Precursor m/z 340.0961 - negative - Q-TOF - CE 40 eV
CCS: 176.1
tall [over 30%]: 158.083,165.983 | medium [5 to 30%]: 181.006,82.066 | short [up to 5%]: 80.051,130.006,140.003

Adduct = [M-H]-
Neutral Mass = 341.1030
Precursor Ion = C16H19ClNO5-
Fragments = 181.006 C9H6ClO2-; 165.983 C8H3ClO2-; 158.083 C7H12NO3-; 82.066 C5H8N-; 80.051 C5H6N-
Formula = C16H20ClNO5
Groups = carboxylic acid; amide; methoxy; benzene ring; pyrrolidine; aryl chloride
Smiles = COCC1(C(=O)O)CCCN1C(=O)Cc1c(Cl)cccc1OC
Name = 1-[2-(2-chloro-6-methoxyphenyl)acetyl]-2-(methoxymethyl)pyrrolidine-2-carboxylic acid
